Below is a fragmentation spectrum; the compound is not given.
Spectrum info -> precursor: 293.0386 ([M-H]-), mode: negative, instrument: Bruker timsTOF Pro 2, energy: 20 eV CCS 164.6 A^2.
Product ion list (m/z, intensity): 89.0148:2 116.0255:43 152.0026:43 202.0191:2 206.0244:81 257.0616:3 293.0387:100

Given [M-H]-, one obtains M = 293.0386 + 1.0073 = 294.0459 Da.
formula_candidates=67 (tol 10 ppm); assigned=C11H11ClN6S; error=+1.5 ppm; rdbe=9
The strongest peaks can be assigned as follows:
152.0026 C6H3ClN3-, loss of C5H7N3S
116.0255 C6H2N3-, loss of C5H8ClN3S
Putative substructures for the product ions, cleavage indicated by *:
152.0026 *c1nnc2ccc(Cl)cn12
116.0255 *c1ccc2nnc(*)n2c1
Formula C11H11ClN6S - structure CCc1nsc(NCc2nnc3ccc(Cl)cn23)n1.
